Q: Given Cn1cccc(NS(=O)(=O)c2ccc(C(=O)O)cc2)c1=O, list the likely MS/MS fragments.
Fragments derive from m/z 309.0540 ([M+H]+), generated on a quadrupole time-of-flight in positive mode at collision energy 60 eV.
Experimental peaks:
[67.0418/108; 68.0499/182; 69.0577/36; 78.0341/38; 79.0414/20; 81.0451/695; 95.0607/668; 96.0685/762; 123.0565/35; 124.0637/1000]
CCS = 166.1
